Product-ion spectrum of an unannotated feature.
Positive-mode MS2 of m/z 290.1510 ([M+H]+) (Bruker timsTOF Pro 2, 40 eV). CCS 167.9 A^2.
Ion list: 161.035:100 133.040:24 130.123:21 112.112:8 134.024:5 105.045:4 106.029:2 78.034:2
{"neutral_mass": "289.1426", "precursor_ion": "C15H20N3O3+", "fragments": "161.035 C8H5N2O2+, 133.040 C7H5N2O+, 130.123 C7H16NO+", "formula": "C15H19N3O3", "rdbe": "8", "groups": "amide, alcohol, pyrrolidine, furan, pyrazole", "smiles": "CC1CN(C(=O)c2cc(-c3ccoc3)n[nH]2)CC1(C)CO"}
